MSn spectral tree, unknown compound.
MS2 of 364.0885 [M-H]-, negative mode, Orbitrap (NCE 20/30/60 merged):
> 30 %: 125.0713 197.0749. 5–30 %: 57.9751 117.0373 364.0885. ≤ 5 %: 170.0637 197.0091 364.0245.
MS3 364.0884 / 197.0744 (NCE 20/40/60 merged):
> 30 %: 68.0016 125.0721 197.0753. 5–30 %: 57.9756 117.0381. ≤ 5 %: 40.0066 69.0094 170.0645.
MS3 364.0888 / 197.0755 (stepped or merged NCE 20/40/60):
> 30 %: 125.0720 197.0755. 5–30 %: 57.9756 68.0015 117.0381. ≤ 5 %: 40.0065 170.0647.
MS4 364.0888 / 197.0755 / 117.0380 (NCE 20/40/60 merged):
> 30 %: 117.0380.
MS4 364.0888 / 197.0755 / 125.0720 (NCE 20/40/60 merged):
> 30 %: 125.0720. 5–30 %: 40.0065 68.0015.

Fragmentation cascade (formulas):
C17H19ClN3O2S-, minus C8H6ClNO gives C9H13N2OS-
Formula: C17H20ClN3O2S
Smiles: Cc1ccc(NC(=O)Cc2csc(NC(=O)C(C)(C)C)n2)cc1Cl
Name: N-(4-{[(3-chloro-4-methylphenyl)carbamoyl]methyl}-1,3-thiazol-2-yl)-2,2-dimethylpropanamide
